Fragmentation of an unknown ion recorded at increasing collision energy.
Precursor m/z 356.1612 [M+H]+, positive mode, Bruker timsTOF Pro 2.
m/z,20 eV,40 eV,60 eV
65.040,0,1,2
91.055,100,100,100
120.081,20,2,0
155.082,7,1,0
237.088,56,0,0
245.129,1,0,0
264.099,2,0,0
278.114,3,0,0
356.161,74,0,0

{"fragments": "237.088 C11H13N2O4+; 120.081 C8H10N+; 91.055 C7H7+", "formula": "C19H21N3O4", "smiles": "O=C1CC(C(=O)N2CC(c3cc(CO)on3)C2)CN1Cc1ccccc1"}
